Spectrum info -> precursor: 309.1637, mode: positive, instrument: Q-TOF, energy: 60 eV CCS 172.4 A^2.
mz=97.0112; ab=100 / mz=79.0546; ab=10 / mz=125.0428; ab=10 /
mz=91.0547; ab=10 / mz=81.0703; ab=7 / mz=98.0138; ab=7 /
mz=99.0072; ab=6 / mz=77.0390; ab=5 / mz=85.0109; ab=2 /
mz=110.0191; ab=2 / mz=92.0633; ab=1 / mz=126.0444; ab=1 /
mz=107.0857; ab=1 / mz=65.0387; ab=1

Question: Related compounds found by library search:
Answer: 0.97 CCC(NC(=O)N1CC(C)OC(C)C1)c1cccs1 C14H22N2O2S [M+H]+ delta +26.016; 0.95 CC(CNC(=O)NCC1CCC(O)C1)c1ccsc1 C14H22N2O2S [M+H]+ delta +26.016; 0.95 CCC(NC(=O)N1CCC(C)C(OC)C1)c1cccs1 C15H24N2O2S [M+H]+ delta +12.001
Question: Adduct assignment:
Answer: [M+H]+
Question: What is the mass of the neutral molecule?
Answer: 308.1558
Question: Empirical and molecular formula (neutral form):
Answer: C16H24N2O2S
Question: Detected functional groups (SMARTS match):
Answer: urea; thiophene
Question: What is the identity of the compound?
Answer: 3-(octahydro-1-benzofuran-4-yl)-1-[1-(thiophen-2-yl)propyl]urea
Question: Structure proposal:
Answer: CCC(NC(=O)NC1CCCC2OCCC12)c1cccs1
